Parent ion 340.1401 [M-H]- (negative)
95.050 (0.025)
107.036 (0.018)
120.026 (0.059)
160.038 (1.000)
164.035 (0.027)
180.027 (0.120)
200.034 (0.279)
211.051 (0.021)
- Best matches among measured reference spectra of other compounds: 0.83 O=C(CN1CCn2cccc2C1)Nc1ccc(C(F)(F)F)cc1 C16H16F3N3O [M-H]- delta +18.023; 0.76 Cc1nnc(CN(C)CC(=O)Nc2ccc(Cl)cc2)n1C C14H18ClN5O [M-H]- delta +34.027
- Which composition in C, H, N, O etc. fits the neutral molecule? C15H18F3N5O
- Which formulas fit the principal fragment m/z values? 200.034 C9H5F3NO-; 180.027 C9H4F2NO-; 160.038 C7H5F3N-; 120.026 C7H3FN-
- Structure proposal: c1(C)nnc(CN(C)CC(=O)Nc2cccc(C(F)(F)F)c2)n1C
- Which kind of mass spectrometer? Bruker timsTOF Pro 2
- Energy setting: 60 eV
- Collision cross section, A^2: 189.7
